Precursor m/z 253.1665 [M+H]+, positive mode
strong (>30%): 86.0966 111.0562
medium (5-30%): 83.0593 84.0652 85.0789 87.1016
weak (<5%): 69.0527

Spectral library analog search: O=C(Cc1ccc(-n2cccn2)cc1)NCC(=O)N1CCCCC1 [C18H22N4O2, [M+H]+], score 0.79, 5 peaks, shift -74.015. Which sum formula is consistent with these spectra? C12H20N4O2. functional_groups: amide, tertiary amine. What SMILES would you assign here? CC(C)N(C)CC(=O)NCc1nc(C2CC2)no1. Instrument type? Bruker timsTOF Pro 2. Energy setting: 60 eV. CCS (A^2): 166.0.
